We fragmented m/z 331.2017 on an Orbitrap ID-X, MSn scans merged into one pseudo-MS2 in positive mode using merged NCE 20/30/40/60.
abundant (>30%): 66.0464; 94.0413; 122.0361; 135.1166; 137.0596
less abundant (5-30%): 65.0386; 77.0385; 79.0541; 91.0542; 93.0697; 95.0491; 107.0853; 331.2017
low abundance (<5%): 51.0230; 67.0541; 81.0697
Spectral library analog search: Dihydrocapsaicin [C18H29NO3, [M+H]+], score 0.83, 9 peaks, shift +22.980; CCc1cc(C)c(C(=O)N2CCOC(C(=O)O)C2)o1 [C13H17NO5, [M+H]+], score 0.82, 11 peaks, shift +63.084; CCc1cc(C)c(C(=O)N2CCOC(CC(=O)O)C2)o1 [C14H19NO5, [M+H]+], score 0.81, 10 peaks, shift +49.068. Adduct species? [M+H]+. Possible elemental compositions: C19H26N2O3 (+0.2 ppm), C14H27ClN6O (+2.8 ppm), C16H27FN2O4 (-3.2 ppm); 15 CHNOPSFCl formulas within 5 ppm. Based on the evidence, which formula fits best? C19H26N2O3. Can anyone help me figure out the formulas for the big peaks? 137.0596 C8H9O2+, 135.1166 C10H15+, 94.0413 C6H6O+. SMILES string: COc1ccc(CNC(=O)NC23CC4CC(CC(C4)C2)C3)cc1O.
